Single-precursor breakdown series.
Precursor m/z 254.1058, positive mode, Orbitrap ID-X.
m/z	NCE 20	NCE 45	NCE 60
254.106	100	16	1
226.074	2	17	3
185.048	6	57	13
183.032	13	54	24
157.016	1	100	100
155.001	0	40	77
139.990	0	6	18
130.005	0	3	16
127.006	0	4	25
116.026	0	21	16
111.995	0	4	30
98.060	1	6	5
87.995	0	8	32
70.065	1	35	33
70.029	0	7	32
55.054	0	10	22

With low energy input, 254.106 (C12H17ClN3O+) is the prominent product ion; with high energy input, 157.016 (C6H6ClN2O+) is.
{"adduct": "[M+H]+", "fragments": "226.074 C10H13ClN3O+; 185.048 C8H10ClN2O+; 183.032 C8H8ClN2O+; 157.016 C6H6ClN2O+; 155.001 C6H4ClN2O+; 139.990 C6H3ClNO+; 127.006 C5H4ClN2+; 111.995 C5H3ClN+", "formula": "C12H16ClN3O", "smiles": "CCNc1ncc(C(=O)N2CCCC2)cc1Cl"}
